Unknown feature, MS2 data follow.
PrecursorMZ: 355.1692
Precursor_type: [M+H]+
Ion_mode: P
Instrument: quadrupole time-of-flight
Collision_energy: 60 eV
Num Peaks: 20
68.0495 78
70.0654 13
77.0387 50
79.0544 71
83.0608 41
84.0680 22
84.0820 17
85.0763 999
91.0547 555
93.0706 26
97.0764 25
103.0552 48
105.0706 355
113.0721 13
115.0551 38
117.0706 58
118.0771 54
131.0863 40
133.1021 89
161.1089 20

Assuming [M+H]+, subtracting the adduct gives 355.1692 - 1.0073 = 354.1619 Da for the neutral.
Accurate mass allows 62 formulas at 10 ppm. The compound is C17H26N2O4S (+1.7 ppm, 6 rings plus double bonds).
Taking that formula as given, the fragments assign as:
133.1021 C10H13+, loss of C7H14N2O4S
118.0771 C9H10+, loss of C8H17N2O4S
117.0706 C9H9+, loss of C8H18N2O4S
105.0706 C8H9+, loss of C9H18N2O4S
91.0547 C7H7+, loss of C10H20N2O4S; benzyl/tropylium
85.0763 C4H9N2+, loss of C13H18O4S
79.0544 C6H7+, loss of C11H20N2O4S
77.0387 C6H5+, loss of C11H22N2O4S; phenyl
68.0495 C4H6N+, loss of C13H21NO4S
Fragment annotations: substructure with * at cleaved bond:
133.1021 *c1ccc(C(C)CC)cc1
105.0706 *c1ccc(C(*)C)cc1
85.0763 *N1CCN(*)CC1
79.0544 *c1ccc(*)cc1
These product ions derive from CCC(C)c1ccc(S(=O)(=O)N2CCN(C(=O)C(C)O)CC2)cc1, molecular formula C17H26N2O4S.
